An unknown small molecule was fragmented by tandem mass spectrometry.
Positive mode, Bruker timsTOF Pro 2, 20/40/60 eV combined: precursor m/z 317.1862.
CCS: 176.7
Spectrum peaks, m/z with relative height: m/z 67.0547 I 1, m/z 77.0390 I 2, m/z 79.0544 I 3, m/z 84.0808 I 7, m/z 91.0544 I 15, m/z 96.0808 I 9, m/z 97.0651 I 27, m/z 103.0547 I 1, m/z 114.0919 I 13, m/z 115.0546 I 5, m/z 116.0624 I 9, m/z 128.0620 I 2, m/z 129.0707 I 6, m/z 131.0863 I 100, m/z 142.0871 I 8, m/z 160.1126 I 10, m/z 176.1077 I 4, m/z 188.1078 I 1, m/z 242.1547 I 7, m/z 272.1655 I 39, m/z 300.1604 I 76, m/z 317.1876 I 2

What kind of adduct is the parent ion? [M+H]+
Dominant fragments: 300.1604 C18H22NO3+; 272.1655 C17H22NO2+; 131.0863 C10H11+; 97.0651 C6H9O+; 91.0544 C7H7+
Which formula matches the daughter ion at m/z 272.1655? C17H22NO2+
What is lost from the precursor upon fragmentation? H3N (ammonia) to 300.1604; CH3NO (formamide (or NH3 + CO)) to 272.1655
Empirical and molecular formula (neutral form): C18H24N2O3
Double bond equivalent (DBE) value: 8
Predicted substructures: amide; benzene ring
Structure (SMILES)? NC(=O)C1(CNC(=O)Cc2ccc3c(c2)CCC3)CCOCC1
